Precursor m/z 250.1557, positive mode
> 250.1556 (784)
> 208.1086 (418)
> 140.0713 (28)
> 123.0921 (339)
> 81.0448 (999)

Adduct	[M+H]+
Formula	C13H19N3O2
Neutral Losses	C3H6 (propene) to 208.1086
Groups	imide, pyrazole
Smiles	CC(C)n1ccc(CN2C(=O)CC(C)(C)C2=O)n1
Name	3,3-dimethyl-1-{[1-(propan-2-yl)-1H-pyrazol-3-yl]methyl}pyrrolidine-2,5-dione
Instrument	Bruker timsTOF Pro 2
Collision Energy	20/40/60 eV combined
Ccs	156.1
